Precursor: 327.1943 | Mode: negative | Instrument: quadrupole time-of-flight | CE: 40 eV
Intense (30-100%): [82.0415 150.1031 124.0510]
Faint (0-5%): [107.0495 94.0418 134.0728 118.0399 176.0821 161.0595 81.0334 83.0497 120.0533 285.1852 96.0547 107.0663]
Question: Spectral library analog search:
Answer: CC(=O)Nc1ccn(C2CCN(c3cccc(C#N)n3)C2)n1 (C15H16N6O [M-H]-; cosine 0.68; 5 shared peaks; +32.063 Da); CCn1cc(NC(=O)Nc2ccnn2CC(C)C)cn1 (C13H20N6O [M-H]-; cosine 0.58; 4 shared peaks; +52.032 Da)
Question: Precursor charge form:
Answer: [M-H]-
Question: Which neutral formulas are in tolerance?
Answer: C17H24N6O (+1.3 ppm), C12H24F4N6 (+5.2 ppm), C11H26F2N6O3 (-5.7 ppm), C16H31F3OS (-9.7 ppm); 25 CHNOPSFCl formulas within 10 ppm
Question: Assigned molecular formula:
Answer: C17H24N6O
Question: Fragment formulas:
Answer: 150.1031 C8H12N3-; 124.0510 C5H6N3O-; 82.0415 C3H4N3-
Question: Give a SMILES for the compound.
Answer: CCCCc1cc(N2CCC(n3ccc(NC(C)=O)n3)C2)ncn1
Question: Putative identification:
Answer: N-{1-[1-(6-butylpyrimidin-4-yl)pyrrolidin-3-yl]-1H-pyrazol-3-yl}acetamide
